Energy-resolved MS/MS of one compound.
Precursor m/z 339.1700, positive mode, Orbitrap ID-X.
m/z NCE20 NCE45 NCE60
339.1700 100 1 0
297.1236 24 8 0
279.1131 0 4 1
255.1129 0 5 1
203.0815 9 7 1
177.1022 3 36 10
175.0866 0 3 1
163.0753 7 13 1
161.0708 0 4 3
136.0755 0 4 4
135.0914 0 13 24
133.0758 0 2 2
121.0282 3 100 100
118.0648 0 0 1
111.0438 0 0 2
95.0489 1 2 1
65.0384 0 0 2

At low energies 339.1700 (C20H23N2O3+) dominates the spectrum; 121.0282 (C7H5O2+) does so at high energies.
Adduct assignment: [M+H]+
Major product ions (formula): 297.1236 C17H17N2O3+, 177.1022 C10H13N2O+, 163.0753 C10H11O2+, 135.0914 C8H11N2+, 121.0282 C7H5O2+
What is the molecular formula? C20H22N2O3
Structural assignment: CC(=O)N1CCc2ccc(NC(=O)c3ccc(OC(C)C)cc3)cc21
